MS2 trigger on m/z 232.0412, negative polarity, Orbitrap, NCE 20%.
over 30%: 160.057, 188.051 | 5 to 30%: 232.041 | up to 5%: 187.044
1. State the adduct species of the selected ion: [M-H]-
2. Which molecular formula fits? C12H8FNO3
3. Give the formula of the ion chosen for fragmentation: C12H7FNO3-
4. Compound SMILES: O=C(O)c1ccc(=O)n(-c2cccc(F)c2)c1
